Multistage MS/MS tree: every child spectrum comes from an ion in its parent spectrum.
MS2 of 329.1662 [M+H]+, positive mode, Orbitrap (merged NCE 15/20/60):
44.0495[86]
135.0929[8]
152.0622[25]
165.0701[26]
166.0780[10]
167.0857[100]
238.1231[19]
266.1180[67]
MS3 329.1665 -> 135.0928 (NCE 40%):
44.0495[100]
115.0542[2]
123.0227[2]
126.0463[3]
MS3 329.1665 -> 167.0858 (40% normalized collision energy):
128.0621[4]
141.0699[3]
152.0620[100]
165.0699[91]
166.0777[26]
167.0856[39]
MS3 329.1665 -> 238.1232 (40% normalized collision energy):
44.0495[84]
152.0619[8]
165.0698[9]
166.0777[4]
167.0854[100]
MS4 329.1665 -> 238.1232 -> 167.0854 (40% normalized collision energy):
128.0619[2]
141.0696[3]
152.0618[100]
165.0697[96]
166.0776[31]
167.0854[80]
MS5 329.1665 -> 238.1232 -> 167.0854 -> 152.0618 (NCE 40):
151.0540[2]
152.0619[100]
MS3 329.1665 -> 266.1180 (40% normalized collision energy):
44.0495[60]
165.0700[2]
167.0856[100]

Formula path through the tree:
C19H22FN2O2+ -(C14H10O)-> C5H12FN2O+
C19H22FN2O2+ -(C6H11FN2O2)-> C13H11+
C19H22FN2O2+ -(C3H6FNO)-> C16H16NO+ -(C3H5NO)-> C13H11+ -(CH3)-> C12H8+
C19H22FN2O2+ -(C2H6FN)-> C17H16NO2+
1. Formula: C19H21FN2O2
2. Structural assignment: C(F)CNC(=O)C(C)NC(=O)C(c1ccccc1)c1ccccc1
